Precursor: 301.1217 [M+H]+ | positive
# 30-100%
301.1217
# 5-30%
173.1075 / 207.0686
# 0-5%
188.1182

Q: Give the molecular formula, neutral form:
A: C16H17ClN4
Q: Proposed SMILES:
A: c1cncc(Cl)c1N1CCC2CN(c3ccccn3)CC21
Q: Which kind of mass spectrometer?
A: Orbitrap ID-X
Q: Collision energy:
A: NCE 20%
